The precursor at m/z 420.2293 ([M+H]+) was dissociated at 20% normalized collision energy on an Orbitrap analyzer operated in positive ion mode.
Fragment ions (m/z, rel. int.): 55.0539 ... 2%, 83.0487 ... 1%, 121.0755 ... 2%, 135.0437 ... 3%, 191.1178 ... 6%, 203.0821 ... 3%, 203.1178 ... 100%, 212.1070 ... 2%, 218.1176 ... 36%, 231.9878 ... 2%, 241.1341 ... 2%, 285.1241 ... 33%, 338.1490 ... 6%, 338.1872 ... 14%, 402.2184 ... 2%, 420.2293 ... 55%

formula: C25H29N3O3
fragments: 285.1241 C16H17N2O3+; 218.1176 C13H16NO2+; 203.1178 C12H15N2O+
smiles: C(C)(C)c1ccc(NC(=O)C2CC(=O)N(c3cccc(NC(=O)C4CCC4)c3)C2)cc1
name: 1-(3-CYCLOBUTANEAMIDOPHENYL)-5-OXO-N-[4-(PROPAN-2-YL)PHENYL]PYRROLIDINE-3-CARBOXAMIDE
